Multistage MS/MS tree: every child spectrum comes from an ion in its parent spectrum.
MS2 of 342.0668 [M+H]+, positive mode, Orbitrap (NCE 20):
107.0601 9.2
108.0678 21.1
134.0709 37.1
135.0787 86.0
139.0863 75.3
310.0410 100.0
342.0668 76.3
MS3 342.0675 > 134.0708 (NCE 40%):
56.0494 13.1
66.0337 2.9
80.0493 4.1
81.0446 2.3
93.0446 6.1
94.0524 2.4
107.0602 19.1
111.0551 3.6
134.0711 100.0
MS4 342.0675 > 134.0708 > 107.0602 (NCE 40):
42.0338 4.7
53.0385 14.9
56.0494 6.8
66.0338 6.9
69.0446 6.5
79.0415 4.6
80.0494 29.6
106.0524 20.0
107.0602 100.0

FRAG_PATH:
C14H17ClN3O3S+ -(C7H9ClO3S)-> C7H8N3+ -(CHN)-> C6H7N2+
FORMULA: C14H16ClN3O3S
SMILES: COC1(c2nccn2C)CN(S(=O)(=O)c2cccc(Cl)c2)C1
